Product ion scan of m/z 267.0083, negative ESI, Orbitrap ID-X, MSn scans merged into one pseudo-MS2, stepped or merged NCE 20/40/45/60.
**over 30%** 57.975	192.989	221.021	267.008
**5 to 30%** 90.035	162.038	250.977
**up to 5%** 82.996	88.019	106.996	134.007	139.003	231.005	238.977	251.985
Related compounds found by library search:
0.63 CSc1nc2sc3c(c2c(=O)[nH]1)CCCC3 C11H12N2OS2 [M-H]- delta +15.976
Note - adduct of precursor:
[M-H]-
What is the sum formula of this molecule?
C11H12N2S3
Calculated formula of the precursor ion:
C11H11N2S3-
Best-matching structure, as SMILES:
CSc1nc2sc3c(c2c(=S)[nH]1)CCCC3
